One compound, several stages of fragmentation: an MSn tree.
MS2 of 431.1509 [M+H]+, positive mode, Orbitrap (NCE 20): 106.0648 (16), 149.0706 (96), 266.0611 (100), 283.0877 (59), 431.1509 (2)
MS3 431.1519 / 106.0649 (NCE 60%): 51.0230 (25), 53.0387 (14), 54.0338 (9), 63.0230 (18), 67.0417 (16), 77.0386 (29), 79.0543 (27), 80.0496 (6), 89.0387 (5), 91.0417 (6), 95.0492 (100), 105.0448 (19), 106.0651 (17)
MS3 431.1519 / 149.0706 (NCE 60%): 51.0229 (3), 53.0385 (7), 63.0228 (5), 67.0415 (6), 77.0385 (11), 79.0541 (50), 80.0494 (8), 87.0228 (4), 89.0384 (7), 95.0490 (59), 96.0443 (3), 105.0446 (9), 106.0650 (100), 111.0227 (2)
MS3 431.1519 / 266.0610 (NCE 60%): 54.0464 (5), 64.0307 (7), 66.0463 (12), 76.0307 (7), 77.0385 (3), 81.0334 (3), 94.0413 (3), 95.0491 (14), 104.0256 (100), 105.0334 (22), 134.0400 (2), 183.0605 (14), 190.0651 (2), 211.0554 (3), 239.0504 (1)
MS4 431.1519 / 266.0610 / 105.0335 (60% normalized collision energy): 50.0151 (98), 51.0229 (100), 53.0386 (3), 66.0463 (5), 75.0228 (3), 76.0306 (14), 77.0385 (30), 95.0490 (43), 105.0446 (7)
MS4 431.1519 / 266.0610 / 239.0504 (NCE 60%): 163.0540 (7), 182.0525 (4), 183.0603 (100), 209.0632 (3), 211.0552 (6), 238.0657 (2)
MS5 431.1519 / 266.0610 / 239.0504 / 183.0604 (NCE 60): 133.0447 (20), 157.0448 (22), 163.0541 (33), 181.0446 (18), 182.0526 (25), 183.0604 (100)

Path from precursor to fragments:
C24H20FN4O3+, minus C17H12FN3O3 gives C7H8N+
C24H20FN4O3+, minus C16H11FN2O2 gives C8H9N2O+
C24H20FN4O3+, minus C8H11N3O gives C16H9FNO2+, minus C9H4FNO gives C7H5O+
C24H20FN4O3+, minus C8H11N3O gives C16H9FNO2+, minus CHN gives C15H8FO2+, minus C2O2 gives C13H8F+
Formula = C24H19FN4O3
Smiles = c1cc(F)ccc1-c1cnc(-c2ccccc2C(=O)NCc2ccc(NC(N)=O)cc2)o1
